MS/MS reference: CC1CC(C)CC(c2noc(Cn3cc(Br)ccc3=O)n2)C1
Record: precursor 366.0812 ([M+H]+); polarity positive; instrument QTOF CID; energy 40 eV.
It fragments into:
+++ (30-100%): 157.960; 185.955; 213.950
++ (5-30%): 69.071; 153.139; 155.945
CCS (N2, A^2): 183.1
